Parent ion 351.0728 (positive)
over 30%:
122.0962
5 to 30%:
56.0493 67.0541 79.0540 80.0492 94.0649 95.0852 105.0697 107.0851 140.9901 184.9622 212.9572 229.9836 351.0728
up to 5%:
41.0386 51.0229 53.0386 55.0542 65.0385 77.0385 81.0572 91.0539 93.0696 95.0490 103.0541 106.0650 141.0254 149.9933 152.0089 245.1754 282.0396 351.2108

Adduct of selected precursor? [M+H]+. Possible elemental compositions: C17H16ClFN2OS (-0.2 ppm), C16H16FN2O2PS (+0.3 ppm), C20H9F3N2O (-3.4 ppm), C15H15FN4OS2 (-4.6 ppm), C9H14F4N4O4S (-4.8 ppm); 62 CHNOPSFCl formulas within 5 ppm. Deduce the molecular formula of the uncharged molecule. C17H16ClFN2OS. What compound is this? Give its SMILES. O=C(NN=CC1CC2CCC1C2)c1sc2cc(F)ccc2c1Cl. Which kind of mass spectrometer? Orbitrap ID-X, MSn scans merged into one pseudo-MS2. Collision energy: merged NCE 20/30/40/60.
